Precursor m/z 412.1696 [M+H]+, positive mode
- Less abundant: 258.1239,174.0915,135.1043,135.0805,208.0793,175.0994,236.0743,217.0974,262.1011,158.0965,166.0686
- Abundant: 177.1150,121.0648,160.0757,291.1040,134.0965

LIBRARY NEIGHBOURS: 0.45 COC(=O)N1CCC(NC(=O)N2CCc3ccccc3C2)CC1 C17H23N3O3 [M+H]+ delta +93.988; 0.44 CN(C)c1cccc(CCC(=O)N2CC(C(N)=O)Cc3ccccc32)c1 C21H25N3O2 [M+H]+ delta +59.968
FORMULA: C22H25N3O3S
RDBE: 12
GROUPS: amide, thioether, benzene ring
SMILES: Cc1cc(C)c(NC(=O)CSc2nnc(COc3c(C)cccc3C)o2)c(C)c1
NAME: 2-({5-[(2,6-dimethylphenoxy)methyl]-1,3,4-oxadiazol-2-yl}sulfanyl)-N-(2,4,6-trimethylphenyl)acetamide
INSTRUMENT: Orbitrap ID-X
COLLISION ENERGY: NCE 30
